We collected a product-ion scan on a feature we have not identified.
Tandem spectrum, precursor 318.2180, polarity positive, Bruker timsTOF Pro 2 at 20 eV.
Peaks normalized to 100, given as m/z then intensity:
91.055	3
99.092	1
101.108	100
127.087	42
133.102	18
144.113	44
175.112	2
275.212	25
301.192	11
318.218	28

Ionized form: [M+H]+. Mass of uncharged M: 317.2103. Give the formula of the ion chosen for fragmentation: C18H28N3O2+. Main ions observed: 301.192 C18H25N2O2+; 275.212 C17H27N2O+; 144.113 C6H14N3O+; 133.102 C10H13+; 127.087 C6H11N2O+; 101.108 C5H13N2+; 91.055 C7H7+. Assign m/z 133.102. C10H13+. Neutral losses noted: H3N (ammonia) to 301.192; CHNO (isocyanic acid) to 275.212. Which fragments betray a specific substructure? 91.055 = benzyl/tropylium. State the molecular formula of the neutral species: C18H27N3O2. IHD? 7. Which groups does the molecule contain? amide; urea; benzene ring. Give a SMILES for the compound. CC(C)C(CC(=O)N1CCCN(C(N)=O)CC1)c1ccccc1.
